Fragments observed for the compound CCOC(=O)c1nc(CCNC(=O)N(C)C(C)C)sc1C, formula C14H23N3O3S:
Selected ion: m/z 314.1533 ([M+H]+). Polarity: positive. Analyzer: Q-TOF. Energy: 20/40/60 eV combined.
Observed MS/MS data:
big peaks (> 30 %): 195.024 [C8H7N2O2S+],241.065 [C10H13N2O3S+]
mid-size peaks (5–30 %): 152.018 [C7H6NOS+],98.990,213.034 [C8H9N2O3S+]
small peaks (≤ 5 %): 198.059 [C9H12NO2S+],70.996,74.097 [C4H12N+]
Collision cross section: 173.8
